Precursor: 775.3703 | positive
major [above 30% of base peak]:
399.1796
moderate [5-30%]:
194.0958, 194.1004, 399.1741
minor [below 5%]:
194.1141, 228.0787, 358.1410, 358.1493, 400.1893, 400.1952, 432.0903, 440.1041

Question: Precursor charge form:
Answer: [2M+Na]+
Question: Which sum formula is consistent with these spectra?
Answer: C22H24N4O2
Question: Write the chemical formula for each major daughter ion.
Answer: 399.1796 C22H24N4NaO2+
Question: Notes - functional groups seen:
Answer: urea, benzene ring, pyridine, morpholine
Question: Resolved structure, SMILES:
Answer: CN(Cc1cccc2ccccc12)C(=O)Nc1cccnc1N1CCOCC1
Question: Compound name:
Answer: 3-methyl-1-[2-(morpholin-4-yl)pyridin-3-yl]-3-[(naphthalen-1-yl)methyl]urea
Question: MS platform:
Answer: Bruker timsTOF Pro 2
Question: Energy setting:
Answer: stepped 20/40/60 eV
Question: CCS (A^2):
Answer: 266.3
